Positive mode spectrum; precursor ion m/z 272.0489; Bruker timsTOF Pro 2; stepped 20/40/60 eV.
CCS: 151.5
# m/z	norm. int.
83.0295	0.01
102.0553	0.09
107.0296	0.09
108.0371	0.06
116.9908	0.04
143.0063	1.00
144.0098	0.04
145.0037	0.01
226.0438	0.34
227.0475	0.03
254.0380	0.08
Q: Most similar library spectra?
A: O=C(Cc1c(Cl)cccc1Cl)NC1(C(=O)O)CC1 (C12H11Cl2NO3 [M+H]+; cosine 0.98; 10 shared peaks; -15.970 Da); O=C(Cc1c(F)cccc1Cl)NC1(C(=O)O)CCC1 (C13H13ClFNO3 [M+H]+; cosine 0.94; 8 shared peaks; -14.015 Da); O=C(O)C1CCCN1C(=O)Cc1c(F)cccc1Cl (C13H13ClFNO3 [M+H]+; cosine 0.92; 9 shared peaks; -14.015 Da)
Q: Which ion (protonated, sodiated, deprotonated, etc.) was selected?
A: [M+H]+
Q: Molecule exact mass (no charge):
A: 271.0411
Q: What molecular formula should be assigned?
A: C12H11ClFNO3
Q: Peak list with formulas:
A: 254.0380 C12H10ClFNO2+; 226.0438 C11H10ClFNO+; 143.0063 C7H5ClF+; 108.0371 C7H5F+; 107.0296 C7H4F+; 102.0553 C4H8NO2+
Q: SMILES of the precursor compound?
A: O=C(Cc1c(F)cccc1Cl)NC1(C(=O)O)CC1
